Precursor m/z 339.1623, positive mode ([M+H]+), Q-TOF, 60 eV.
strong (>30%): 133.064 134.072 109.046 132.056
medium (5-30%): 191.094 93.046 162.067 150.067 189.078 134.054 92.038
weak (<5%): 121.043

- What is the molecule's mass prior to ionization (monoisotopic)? 338.1543
- Give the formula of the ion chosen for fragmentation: C19H20FN4O+
- Fragmentation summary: 191.094 C9H11N4O+, 189.078 C9H9N4O+, 162.067 C8H8N3O+, 134.072 C7H8N3+, 109.046 C7H6F+
- Peak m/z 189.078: C9H9N4O+
- Name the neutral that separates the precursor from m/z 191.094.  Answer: C10H9F
- Which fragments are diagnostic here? 109.046 = fluorobenzyl
- What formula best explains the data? C19H19FN4O
- Total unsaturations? 12
- Functional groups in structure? amide, benzene ring, pyridine, imidazole, aryl fluoride
- Structure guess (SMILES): Cc1nc2cc(C(=O)N(C)C(c3ccc(F)cc3)C3CC3)cnc2[nH]1
